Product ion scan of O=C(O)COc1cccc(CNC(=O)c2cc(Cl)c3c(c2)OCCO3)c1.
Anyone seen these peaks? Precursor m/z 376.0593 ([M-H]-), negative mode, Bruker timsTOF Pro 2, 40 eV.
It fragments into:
{"masses": [120.0450, 142.9906, 148.0402, 169.0064, 212.0121, 290.0227, 292.0398, 318.0554],
 "heights": [13, 2, 40, 3, 11, 4, 39, 100],
 "label": ["C7H6NO-", "C6H4ClO2-", "C8H6NO2-", "C8H6ClO2-", "C9H7ClNO3-", "C14H9ClNO4-", "C14H11ClNO4-", "C16H13ClNO4-"]}
